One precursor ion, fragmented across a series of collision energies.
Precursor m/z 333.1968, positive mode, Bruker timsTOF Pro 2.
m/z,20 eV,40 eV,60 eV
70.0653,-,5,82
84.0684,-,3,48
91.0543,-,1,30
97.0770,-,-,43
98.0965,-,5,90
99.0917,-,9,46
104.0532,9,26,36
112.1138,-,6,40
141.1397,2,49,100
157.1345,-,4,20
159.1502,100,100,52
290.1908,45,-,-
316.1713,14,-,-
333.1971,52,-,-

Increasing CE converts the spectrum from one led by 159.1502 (C8H19N2O+) to one led by 141.1397 (C8H17N2+).
adduct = [M+H]+
formula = C14H28N4O3S
smiles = CCC(O)CN1CCN(C(=O)C(CCSC)NC(N)=O)CC1
